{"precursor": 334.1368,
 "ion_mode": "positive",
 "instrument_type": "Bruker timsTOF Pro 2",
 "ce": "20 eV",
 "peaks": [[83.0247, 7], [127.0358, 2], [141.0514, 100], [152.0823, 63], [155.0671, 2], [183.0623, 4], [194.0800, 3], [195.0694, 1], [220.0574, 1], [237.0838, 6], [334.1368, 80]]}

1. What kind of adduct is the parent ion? [M+H]+
2. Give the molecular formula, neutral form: C17H17F2N3O2
3. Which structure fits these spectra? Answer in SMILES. CCCc1nc(-c2noc(CC(C)c3ccc(F)cc3F)n2)co1
4. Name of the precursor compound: 5-[2-(2,4-difluorophenyl)propyl]-3-(2-propyl-1,3-oxazol-4-yl)-1,2,4-oxadiazole
